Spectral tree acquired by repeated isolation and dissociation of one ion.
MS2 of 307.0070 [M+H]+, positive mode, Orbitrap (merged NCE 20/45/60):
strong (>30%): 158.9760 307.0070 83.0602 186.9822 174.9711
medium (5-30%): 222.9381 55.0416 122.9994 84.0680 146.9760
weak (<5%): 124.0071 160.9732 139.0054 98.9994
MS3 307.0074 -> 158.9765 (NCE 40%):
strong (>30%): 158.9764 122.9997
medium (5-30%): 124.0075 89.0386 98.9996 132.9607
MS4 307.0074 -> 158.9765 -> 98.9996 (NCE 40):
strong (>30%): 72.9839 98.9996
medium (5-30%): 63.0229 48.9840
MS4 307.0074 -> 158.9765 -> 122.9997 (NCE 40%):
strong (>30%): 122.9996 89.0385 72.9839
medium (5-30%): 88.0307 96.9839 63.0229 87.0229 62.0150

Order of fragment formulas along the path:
C11H13Cl2N2O2S+ -(C4H8N2O2S)-> C7H5Cl2+ -(C2HCl)-> C5H4Cl+
C11H13Cl2N2O2S+ -(C4H8N2O2S)-> C7H5Cl2+ -(ClH)-> C7H4Cl+
- Best-fit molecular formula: C11H12Cl2N2O2S
- Which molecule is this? 1-[(2,4-dichloro-5-methylphenyl)sulfonyl]-2-methyl-4,5-dihydro-1H-imidazole
- Enter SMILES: C1CN(S(=O)(=O)c2cc(C)c(Cl)cc2Cl)C(C)=N1
